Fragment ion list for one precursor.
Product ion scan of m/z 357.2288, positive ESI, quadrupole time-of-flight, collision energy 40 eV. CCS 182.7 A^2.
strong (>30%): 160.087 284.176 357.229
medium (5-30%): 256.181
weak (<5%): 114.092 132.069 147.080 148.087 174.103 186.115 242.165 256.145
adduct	[M+H]+
neutral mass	356.2212
precursor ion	C20H29N4O2+
fragments	284.176 C17H22N3O+, 256.181 C16H22N3+, 160.087 C9H10N3+
formula	C20H28N4O2
rdbe	9
groups	amide; aniline nitrogen; benzene ring; piperidine; imidazole
smiles	c1(N2CCC(C3CCC(C(=O)N(C)C)O3)CC2)nc2ccccc2n1C
